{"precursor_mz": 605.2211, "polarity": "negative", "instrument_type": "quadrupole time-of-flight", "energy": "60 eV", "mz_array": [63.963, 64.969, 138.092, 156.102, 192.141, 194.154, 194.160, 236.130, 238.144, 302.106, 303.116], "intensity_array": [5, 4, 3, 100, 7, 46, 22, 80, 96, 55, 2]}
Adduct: [2M-H]-
Formula: C13H21NO5S
Fragments: 302.106 C13H20NO5S-, 238.144 C13H20NO3-, 236.130 C13H18NO3-, 194.154 C12H20NO-, 156.102 C8H14NO2-
Smiles: O=C(O)CCC1CCCCN1C(=O)C1CCS(=O)(=O)C1
